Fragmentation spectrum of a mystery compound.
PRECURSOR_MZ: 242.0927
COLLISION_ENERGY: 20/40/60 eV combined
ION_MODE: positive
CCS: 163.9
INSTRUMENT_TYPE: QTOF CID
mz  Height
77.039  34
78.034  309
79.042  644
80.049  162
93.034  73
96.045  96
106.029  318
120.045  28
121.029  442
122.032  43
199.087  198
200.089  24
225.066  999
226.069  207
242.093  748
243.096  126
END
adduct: [M+H]+
formula: C13H11N3O2
groups: amide; benzene ring; pyridine
smiles: NC(=O)c1ccc(NC(=O)c2ccncc2)cc1
